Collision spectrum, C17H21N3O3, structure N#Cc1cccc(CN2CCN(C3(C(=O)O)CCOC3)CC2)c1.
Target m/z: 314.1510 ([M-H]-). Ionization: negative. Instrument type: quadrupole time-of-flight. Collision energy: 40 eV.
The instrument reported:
# over 30%
102.036 [C7H4N-] / 143.062 [C9H7N2-]
# 5 to 30%
116.050 [C8H6N-] / 141.046 [C9H5N2-] / 157.077 [C10H9N2-]
# up to 5%
130.066 [C9H8N-] / 155.062 [C10H7N2-] / 171.092 [C11H11N2-]
Collision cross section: 184.3
